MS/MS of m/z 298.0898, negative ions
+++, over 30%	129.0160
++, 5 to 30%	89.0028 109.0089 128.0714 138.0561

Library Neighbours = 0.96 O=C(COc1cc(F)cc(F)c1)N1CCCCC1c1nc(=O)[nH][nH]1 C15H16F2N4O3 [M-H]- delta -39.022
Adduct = [M-H]-
Neutral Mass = 299.0969
Formula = C14H15F2NO4
Rdbe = 7
Groups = carboxylic acid, amide, benzene ring, aryl fluoride
Smiles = O=C(COc1ccc(F)cc1F)NC1(C(=O)O)CCCC1
Name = 1-[2-(2,4-difluorophenoxy)acetamido]cyclopentane-1-carboxylic acid
Instrument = Bruker timsTOF Pro 2
Collision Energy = 40 eV
Ccs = 166.5
